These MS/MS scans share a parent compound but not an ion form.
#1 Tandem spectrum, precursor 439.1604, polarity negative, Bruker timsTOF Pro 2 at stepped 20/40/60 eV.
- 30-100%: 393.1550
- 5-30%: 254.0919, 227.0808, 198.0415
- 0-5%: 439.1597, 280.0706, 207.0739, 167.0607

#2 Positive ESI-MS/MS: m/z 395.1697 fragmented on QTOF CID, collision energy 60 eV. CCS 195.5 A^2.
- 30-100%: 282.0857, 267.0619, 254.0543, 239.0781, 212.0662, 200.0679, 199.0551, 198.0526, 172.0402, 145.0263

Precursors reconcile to 394.1622 from 439.1604 as [M+HCOO]-, 394.1624 from 395.1697 as [M+H]+.
FORMULA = C19H21F3N4O2
FRAGMENTS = from the [M+HCOO]- precursor, 393.1550 C19H20F3N4O2-, 280.0706 C13H9F3N3O-, 254.0919 C12H11F3N3-, 227.0808 C11H10F3N2-, 207.0739 C11H9F2N2-
SMILES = CCc1c(NC(=O)NCC23CC(CO2)C3)cnn1-c1cccc(C(F)(F)F)c1
